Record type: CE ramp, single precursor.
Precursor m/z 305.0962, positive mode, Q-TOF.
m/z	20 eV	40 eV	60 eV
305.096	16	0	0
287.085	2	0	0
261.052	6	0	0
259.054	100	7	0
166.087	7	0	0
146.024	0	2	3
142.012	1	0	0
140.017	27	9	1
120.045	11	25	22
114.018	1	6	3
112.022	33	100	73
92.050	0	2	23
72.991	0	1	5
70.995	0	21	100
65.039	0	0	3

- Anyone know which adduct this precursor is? [M+H]+
- Formula: C15H16N2O3S
- Compound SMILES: CCOC(=O)c1ccccc1NC(=O)Cc1csc(C)n1
